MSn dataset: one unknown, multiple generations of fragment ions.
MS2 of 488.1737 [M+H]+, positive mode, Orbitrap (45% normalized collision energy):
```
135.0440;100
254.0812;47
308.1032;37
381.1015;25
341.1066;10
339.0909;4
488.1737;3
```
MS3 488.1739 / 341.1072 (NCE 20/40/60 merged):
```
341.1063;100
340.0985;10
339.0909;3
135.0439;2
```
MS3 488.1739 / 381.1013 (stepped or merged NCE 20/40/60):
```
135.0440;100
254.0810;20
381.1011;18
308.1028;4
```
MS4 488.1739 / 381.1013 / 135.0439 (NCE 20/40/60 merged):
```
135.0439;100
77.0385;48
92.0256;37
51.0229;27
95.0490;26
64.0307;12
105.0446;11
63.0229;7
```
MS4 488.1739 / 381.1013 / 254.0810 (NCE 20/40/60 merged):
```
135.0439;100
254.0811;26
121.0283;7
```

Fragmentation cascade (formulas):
C26H26N5O3S+, minus C7H9N gives C19H17N4O3S+, minus C11H10N4OS gives C8H7O2+
What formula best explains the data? C26H25N5O3S
Which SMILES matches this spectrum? COc1ccccc1C(=O)Nc1ccc(-c2nnc(SCC(=O)Nc3ccc(C)cc3)n2C)cc1
